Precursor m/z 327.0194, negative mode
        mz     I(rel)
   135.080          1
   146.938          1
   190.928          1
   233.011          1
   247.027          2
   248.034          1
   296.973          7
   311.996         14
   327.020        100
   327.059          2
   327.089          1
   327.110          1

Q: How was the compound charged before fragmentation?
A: [M-H]-
Q: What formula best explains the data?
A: C13H13ClN2O4S
Q: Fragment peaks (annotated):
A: 311.996 C12H9ClN2O4S-; 296.973 C11H6ClN2O4S-
Q: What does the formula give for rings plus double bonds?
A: 8
Q: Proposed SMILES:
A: COc1ccc(OC)c(NS(=O)(=O)c2ccc(Cl)nc2)c1
Q: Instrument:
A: Orbitrap ID-X
Q: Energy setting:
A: NCE 20%
